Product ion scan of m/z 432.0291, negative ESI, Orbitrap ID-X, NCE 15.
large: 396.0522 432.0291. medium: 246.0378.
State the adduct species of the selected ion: [M+Cl]-. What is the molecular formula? C18H14F3NO4S. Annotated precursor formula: C18H14ClF3NO4S-. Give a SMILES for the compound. O=C(NCC(O)c1ccc(-c2cccs2)o1)c1ccc(OC(F)(F)F)cc1.
